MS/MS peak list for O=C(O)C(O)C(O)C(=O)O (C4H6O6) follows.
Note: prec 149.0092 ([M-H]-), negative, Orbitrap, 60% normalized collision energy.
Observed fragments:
41.003  86 | 43.018  92 | 44.998  42 | 59.013  36 | 72.993  100 | 87.008  10
